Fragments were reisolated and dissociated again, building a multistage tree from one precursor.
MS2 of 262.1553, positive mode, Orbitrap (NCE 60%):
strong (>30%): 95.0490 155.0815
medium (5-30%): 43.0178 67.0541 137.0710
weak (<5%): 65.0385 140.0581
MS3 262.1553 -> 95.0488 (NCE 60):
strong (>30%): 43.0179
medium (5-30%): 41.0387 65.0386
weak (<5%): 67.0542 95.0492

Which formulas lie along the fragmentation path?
C14H20N3O2+ -(C8H13N3O)-> C6H7O+
Question: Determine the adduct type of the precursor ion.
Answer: [M+H]+
Question: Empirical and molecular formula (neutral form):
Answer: C14H19N3O2
Question: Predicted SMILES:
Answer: Cc1ccc(CN(C)C(=O)c2cc(C(C)C)[nH]n2)o1
